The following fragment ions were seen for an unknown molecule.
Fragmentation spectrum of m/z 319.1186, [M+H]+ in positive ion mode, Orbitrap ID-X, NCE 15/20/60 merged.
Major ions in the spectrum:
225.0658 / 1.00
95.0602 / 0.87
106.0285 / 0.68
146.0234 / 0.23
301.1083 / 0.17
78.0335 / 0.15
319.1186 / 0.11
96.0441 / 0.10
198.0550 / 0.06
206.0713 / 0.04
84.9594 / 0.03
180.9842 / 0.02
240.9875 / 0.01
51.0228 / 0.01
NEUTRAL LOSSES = H2O (water) to 301.1083
FORMULA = C18H14N4O2
GROUPS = amide; benzene ring; pyridine
NAME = N-{2-[(2-pyridinylamino)carbonyl]phenyl}nicotinamide
SMILES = O=C(Nc1ccccc1C(=O)Nc1ccccn1)c1cccnc1
